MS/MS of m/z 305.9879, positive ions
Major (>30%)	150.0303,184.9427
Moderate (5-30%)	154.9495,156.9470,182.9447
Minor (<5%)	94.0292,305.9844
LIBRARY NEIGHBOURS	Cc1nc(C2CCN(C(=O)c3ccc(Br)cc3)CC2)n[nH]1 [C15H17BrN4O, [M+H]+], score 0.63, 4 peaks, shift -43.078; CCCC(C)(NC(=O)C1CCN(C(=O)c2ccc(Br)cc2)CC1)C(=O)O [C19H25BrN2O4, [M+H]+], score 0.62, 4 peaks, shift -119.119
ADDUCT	[M+H-NH3]+
NEUTRAL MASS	322.0065
FORMULA	C12H11BrN4O2
SMILES	Cn1cc(C(N)=O)c(NC(=O)c2ccc(Br)cc2)n1
INSTRUMENT	Bruker timsTOF Pro 2
COLLISION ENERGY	40 eV
CCS	156.2
